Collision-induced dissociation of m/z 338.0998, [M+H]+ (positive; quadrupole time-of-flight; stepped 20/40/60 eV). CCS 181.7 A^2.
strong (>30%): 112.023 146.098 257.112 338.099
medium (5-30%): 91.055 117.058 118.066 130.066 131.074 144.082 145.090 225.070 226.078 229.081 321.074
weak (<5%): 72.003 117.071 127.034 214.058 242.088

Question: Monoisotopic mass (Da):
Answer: 337.0919
Question: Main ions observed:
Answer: 321.074 C15H17N2O2S2+, 146.098 C10H12N+, 131.074 C9H9N+, 118.066 C8H8N+, 112.023 C5H6NS+
Question: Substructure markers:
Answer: 91.055 = benzyl/tropylium
Question: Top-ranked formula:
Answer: C15H19N3O2S2
Question: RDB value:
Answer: 8
Question: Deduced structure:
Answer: C1Cc2ccc(S(=O)(=O)NCc3nc(C)cs3)cc2N(C)C1
Question: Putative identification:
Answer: 1-methyl-N-[(4-methyl-1,3-thiazol-2-yl)methyl]-1,2,3,4-tetrahydroquinoline-7-sulfonamide
